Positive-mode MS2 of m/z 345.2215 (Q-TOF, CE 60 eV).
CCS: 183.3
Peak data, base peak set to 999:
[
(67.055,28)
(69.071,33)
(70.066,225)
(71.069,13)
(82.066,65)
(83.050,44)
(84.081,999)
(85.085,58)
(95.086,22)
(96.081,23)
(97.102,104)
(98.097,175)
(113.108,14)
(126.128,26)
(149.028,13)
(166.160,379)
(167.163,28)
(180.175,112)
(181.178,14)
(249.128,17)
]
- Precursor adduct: [M+H]+
- Determine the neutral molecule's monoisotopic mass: 344.2134
- Proposed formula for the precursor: C17H33N2O3S+
- For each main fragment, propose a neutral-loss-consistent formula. 166.160 C11H20N+, 84.081 C5H10N+, 70.066 C4H8N+
- Fragment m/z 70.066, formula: C4H8N+
- m/z 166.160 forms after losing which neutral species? C6H13NO3S
- What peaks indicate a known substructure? 70.066 = pyrrolinium (proline/pyrrolidine immonium)
- Formula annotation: C17H32N2O3S
- What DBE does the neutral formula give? 3
- Anyone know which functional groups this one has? tertiary amine; sulfonamide; pyrrolidine
- Putative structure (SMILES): O=S(=O)(CC1CCOC1)NCC1CCCN1CC1CCCCC1
